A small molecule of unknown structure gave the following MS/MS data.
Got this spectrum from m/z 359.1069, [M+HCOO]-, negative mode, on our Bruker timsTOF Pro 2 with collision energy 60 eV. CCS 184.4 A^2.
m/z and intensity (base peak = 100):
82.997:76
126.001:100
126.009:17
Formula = C17H18N2O2S
Groups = amide; benzene ring; thiophene
Smiles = c1(C2(NC(=O)c3cc(C(N)=O)cs3)CCCC2)ccccc1
